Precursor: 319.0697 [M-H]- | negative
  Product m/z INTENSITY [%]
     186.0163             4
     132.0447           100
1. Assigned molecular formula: C16H11F3N2O2
2. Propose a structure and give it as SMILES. Cc1ccc2oc(C(=O)Nc3ccc(C(F)(F)F)cc3)cc2n1
3. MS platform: Orbitrap ID-X
4. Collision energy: NCE 45
